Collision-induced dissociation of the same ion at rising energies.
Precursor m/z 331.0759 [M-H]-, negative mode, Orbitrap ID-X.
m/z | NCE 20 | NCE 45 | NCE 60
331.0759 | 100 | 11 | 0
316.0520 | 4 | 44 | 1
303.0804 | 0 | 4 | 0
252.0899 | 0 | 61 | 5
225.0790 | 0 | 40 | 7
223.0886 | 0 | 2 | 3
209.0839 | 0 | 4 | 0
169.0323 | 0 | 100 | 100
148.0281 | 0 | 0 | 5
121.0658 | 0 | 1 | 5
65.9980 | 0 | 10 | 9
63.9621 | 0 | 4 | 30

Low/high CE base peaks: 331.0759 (C16H15N2O4S-) / 169.0323 (C8H9O2S-).
{"fragments": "316.0520 C15H12N2O4S-, 169.0323 C8H9O2S-, 63.9621 O2S-", "formula": "C16H16N2O4S", "name": "4-ETHYL-N-(3-METHYL-2-OXO-2,3-DIHYDRO-1,3-BENZOXAZOL-6-YL)BENZENE-1-SULFONAMIDE", "smiles": "CCc1ccc(S(=O)(=O)Nc2ccc3c(c2)oc(=O)n3C)cc1"}
